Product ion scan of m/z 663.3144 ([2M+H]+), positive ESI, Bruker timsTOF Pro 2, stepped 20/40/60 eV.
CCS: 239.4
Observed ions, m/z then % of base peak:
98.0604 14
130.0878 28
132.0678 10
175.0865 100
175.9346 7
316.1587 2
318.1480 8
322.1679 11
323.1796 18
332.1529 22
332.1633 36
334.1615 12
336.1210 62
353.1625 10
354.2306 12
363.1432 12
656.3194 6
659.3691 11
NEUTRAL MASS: 331.1532
FORMULA: C17H21N3O4
RDBE: 9
GROUPS: amide; methoxy; carbamate; benzene ring
SMILES: COC(=O)NC(C(=O)Nc1cccc(-c2ncco2)c1C)C(C)C
